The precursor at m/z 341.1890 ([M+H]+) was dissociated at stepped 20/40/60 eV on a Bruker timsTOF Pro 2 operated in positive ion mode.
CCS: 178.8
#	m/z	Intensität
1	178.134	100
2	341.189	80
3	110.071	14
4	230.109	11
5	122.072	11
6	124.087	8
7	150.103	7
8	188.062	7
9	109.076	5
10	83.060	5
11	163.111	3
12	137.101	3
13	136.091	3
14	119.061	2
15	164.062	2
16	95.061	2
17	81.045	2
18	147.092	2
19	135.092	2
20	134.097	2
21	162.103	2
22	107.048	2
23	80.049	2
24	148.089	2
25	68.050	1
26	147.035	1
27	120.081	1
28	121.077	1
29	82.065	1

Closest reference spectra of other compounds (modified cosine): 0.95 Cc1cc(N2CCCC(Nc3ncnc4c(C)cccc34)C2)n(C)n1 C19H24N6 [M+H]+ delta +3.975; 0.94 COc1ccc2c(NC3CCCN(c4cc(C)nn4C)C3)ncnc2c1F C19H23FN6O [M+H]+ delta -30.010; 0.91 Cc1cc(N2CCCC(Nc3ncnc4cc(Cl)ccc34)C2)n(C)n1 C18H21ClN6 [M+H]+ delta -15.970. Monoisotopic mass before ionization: 340.1812. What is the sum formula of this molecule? C18H21FN6. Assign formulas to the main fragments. 230.109 C13H13FN3+; 188.062 C10H7FN3+; 178.134 C10H16N3+; 150.103 C8H12N3+; 124.087 C6H10N3+; 122.072 C6H8N3+; 110.071 C5H8N3+; 109.076 C6H9N2+. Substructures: benzene ring, piperidine, pyrazole, pyrimidine, aryl fluoride. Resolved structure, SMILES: Cc1cc(N2CCCC(Nc3ncnc4c(F)cccc34)C2)n(C)n1.
